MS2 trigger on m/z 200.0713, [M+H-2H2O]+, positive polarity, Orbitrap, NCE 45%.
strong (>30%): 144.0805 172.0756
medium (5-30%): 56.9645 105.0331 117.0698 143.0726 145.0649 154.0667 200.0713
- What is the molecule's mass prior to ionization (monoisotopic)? 235.0845
- Composition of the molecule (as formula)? C12H13NO4
- Proposed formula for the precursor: C12H10NO2+
- Determine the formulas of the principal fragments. 172.0756 C11H10NO+; 144.0805 C10H10N+; 143.0726 C10H9N+
- List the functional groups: carboxylic acid, lactam, methoxy, benzene ring
- Give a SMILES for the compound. COc1cccc(N2CC(C(=O)O)CC2=O)c1
